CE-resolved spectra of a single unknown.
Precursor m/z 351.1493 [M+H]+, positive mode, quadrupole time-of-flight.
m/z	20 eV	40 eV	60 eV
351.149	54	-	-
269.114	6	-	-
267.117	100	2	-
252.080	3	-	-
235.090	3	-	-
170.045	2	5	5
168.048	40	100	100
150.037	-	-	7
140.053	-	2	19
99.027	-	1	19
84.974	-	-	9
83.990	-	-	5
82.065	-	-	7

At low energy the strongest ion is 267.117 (C13H19N2O2S+), but at high energy 168.048 (C8H10NOS+) outgrows it.
- Main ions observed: 267.117 C13H19N2O2S+; 168.048 C8H10NOS+; 140.053 C7H10NS+
- Molecular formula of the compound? C16H22N4O3S
- SMILES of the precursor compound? COC1CC(c2nnc(C)o2)N(C(=O)c2csc(CC(C)C)n2)C1
